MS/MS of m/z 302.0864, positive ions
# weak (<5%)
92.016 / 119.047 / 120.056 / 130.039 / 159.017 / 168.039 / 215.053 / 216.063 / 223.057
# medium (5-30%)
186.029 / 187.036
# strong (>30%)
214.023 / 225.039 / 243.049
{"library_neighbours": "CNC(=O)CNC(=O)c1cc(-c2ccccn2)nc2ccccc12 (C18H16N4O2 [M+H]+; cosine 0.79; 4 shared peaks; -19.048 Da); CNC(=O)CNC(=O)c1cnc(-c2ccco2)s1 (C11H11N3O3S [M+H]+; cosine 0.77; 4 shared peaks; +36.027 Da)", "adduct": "[M+H]+", "neutral_mass": "301.0787", "candidate_formulas": "C11H10F3N5O2 (+1.5 ppm), C9H21ClN3O2PS (+3.5 ppm), C9H15F3N3O3P (-3.9 ppm), C13H13F2NO5 (+9.8 ppm); 43 CHNOPSFCl formulas within 10 ppm", "formula": "C11H10F3N5O2", "smiles": "CNC(=O)CNC(=O)c1nc(C(F)(F)F)n2ccncc12", "instrument": "Bruker timsTOF Pro 2", "collision_energy": "40 eV", "ccs": "168.1"}
